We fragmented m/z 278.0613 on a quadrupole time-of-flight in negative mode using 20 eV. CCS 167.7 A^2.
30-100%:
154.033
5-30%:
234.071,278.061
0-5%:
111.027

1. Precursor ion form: [M-H]-
2. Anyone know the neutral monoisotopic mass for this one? 279.0678
3. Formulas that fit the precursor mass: C12H13N3O3S (+2.9 ppm), C11H16Cl2FN3 (-7.0 ppm), C6H13ClF3N5O2 (-8.6 ppm); 39 CHNOPSFCl formulas within 10 ppm
4. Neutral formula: C12H13N3O3S
5. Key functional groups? carboxylic acid; amide; thiophene; pyrazole
6. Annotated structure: Cc1cc(C(=O)Nc2ccn(CC(=O)O)n2)sc1C
